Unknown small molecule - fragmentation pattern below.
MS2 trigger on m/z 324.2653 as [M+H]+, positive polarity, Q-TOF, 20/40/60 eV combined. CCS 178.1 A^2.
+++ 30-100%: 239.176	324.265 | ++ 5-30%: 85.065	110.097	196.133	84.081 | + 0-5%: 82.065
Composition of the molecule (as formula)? C18H33N3O2. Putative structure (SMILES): C1(C)CCOC1C(=O)NCC1(N2CCCCC2)CCN(C)CC1.
